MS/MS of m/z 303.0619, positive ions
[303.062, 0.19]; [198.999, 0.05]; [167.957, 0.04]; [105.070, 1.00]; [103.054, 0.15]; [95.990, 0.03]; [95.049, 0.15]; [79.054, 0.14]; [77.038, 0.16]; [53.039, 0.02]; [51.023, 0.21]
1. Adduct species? [M+H]+
2. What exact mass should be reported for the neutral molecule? 302.0548
3. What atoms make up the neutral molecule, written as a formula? C15H14N2OS2
4. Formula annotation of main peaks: 198.999 C7H7N2OS2+; 105.070 C8H9+; 103.054 C8H7+; 79.054 C6H7+; 77.038 C6H5+
5. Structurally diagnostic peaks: 77.038 = phenyl
6. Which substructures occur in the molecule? thioether, benzene ring, thiophene, pyrimidine
7. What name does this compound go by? 3-methyl-2-[(2-phenylethyl)sulfanyl]-3H,4H-thieno[3,2-d]pyrimidin-4-one
8. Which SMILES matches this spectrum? Cn1c(SCCc2ccccc2)nc2ccsc2c1=O
9. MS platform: Orbitrap ID-X, MSn scans merged into one pseudo-MS2
10. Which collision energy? stepped or merged NCE 20/30/40/60
